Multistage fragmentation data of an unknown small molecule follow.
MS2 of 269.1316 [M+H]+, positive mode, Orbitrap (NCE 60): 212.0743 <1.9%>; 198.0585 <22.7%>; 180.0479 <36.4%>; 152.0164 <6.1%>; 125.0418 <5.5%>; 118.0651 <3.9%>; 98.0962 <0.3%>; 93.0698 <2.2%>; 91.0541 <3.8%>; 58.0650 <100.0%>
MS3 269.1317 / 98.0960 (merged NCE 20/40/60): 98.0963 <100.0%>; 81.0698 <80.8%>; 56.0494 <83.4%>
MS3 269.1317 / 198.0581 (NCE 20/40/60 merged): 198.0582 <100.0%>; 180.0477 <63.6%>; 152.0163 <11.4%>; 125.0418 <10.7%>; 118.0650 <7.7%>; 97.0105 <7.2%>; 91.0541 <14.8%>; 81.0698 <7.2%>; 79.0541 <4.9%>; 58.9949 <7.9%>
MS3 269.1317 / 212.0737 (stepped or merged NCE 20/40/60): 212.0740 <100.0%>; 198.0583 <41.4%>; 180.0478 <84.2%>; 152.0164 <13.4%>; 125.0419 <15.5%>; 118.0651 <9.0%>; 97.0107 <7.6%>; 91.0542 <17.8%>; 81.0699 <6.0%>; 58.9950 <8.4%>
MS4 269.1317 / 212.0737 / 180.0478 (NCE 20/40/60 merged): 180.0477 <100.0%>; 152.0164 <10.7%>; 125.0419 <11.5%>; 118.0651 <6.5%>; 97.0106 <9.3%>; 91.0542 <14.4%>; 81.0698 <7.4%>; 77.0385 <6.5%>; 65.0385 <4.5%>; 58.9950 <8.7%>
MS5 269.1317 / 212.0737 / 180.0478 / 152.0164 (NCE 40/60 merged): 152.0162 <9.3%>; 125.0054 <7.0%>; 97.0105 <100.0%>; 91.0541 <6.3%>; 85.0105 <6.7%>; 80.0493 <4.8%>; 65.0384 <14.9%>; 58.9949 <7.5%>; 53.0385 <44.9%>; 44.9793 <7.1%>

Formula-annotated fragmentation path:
C13H21N2O2S+, minus C7H9NO2S gives C6H12N+
C13H21N2O2S+, minus C4H9N gives C9H12NO2S+
C13H21N2O2S+, minus C3H7N gives C10H14NO2S+, minus CH4O gives C9H10NOS+, minus C2H4 gives C7H6NOS+
1. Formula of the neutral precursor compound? C13H20N2O2S
2. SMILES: COC(=O)c1c(N)sc2c1CC(C)(C)NC2(C)C
